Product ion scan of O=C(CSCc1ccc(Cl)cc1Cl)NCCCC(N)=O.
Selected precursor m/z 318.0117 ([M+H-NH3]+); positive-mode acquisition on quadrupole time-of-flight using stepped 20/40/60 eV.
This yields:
Ion m/z, Int., Ion
86.061, 39, C4H8NO+
89.039, 2, C7H5+
119.049, 4, 
123.001, 11, C7H4Cl+
124.008, 8, C7H5Cl+
126.055, 4, C6H8NO2+
153.019, 2, 
158.977, 100, C7H5Cl2+
159.976, 4, 
162.963, 2, 
179.994, 3, 
Collision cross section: 159.0
